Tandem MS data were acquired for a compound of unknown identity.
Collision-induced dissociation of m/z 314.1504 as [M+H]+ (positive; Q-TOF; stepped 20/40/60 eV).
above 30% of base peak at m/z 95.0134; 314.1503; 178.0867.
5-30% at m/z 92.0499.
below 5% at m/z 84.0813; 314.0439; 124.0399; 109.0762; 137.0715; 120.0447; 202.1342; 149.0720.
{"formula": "C17H19N3O3", "smiles": "c1ccc(C(=O)NC2CCN(C(=O)c3ccoc3)CC2)nc1C"}
